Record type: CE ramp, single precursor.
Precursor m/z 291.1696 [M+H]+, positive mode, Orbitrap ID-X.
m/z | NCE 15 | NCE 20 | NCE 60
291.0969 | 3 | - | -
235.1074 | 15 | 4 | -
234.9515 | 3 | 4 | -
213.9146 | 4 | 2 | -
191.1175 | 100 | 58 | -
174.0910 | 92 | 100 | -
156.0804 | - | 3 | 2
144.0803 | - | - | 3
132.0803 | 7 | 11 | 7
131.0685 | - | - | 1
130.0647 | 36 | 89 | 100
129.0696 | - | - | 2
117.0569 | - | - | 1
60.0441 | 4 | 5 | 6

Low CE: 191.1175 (C11H15N2O+) most intense. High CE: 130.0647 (C9H8N+) most intense.
Which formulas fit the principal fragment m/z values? 235.1074 C12H15N2O3+; 191.1175 C11H15N2O+; 174.0910 C11H12NO+; 132.0803 C9H10N+; 130.0647 C9H8N+. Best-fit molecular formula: C16H22N2O3. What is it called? Boc-d-tryptophanol. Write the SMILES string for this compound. C(CO)(Cc1c[nH]c2ccccc12)NC(=O)OC(C)(C)C.
